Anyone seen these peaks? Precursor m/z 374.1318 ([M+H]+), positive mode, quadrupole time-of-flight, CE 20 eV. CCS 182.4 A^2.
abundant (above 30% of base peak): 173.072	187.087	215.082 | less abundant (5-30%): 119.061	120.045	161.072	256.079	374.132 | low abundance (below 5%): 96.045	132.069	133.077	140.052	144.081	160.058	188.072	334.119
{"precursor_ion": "C19H18F2N3O3+", "fragments": "120.045 C7H6NO+", "formula": "C19H17F2N3O3", "groups": "amide; benzene ring", "smiles": "O=C(CCCc1nc(-c2ccccc2)no1)Nc1ccccc1OC(F)F"}
